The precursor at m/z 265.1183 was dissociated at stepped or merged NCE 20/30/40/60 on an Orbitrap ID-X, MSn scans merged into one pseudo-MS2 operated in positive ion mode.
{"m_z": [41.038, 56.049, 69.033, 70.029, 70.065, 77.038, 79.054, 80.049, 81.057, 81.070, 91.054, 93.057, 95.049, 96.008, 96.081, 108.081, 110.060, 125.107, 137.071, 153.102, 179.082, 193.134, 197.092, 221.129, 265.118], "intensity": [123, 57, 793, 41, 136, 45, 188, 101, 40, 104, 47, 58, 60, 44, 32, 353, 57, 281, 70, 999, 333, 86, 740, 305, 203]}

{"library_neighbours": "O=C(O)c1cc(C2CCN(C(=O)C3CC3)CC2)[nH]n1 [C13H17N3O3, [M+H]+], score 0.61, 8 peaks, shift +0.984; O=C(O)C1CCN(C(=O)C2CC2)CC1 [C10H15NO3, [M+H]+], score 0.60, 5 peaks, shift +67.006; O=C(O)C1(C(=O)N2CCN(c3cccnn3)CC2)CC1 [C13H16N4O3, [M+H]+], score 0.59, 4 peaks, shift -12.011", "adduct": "[M+H]+", "neutral_mass": "264.1110", "formula": "C13H16N2O4", "smiles": "O=C(O)c1ncoc1C1CCCN(C(=O)C2CC2)C1"}
